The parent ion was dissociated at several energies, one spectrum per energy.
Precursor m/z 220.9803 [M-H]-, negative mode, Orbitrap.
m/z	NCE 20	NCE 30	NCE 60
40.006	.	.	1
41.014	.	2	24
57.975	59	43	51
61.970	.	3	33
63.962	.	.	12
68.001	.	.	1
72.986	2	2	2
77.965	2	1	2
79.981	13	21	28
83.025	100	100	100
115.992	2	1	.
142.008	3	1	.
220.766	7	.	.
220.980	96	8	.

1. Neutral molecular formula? C4H6N4O3S2
2. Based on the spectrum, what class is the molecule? Azoles / Thiadiazoles
3. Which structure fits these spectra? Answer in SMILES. CC(=O)Nc1nnc(S(N)(=O)=O)s1
4. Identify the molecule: acetazolamide
